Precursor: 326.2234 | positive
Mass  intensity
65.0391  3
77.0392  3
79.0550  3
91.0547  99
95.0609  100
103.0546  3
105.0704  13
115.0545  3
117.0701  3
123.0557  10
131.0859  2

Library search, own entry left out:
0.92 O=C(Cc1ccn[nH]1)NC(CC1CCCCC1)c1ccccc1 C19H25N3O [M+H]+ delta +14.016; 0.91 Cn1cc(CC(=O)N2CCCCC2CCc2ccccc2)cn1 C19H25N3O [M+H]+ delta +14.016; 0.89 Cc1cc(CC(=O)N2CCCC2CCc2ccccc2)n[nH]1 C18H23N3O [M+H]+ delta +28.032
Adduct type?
[M+H]+
Neutral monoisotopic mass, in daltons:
325.2154
Possible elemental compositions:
C20H27N3O (+2.2 ppm), C15H27F4N3 (+6.2 ppm), C14H32ClN3O3 (+8.9 ppm); 16 CHNOPSFCl formulas within 10 ppm
Formula:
C20H27N3O
Which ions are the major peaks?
105.0704 C8H9+, 95.0609 C5H7N2+, 91.0547 C7H7+
Are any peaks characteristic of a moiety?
77.0392 = phenyl
SMILES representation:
Cc1cc(CC(=O)NCC2(c3ccccc3)CCCCCC2)n[nH]1
Which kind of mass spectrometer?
Bruker timsTOF Pro 2
Energy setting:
60 eV
CCS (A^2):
186.7
